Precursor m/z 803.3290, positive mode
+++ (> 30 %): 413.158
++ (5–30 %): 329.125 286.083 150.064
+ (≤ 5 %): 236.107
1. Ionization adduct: [2M+Na]+
2. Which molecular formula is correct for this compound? C22H22N4O3
3. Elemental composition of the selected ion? C44H44N8NaO6+
4. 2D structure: c12ccccc1C(=O)N(C(Cc1ccccc1)C(=O)NC(C)c1nc(C)no1)C2
5. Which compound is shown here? (2R)-N-[1-(3-methyl-1,2,4-oxadiazol-5-yl)ethyl]-2-(1-oxo-2,3-dihydro-1H-isoindol-2-yl)-3-phenylpropanamide
6. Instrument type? Bruker timsTOF Pro 2
7. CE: 60 eV
8. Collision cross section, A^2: 276.6
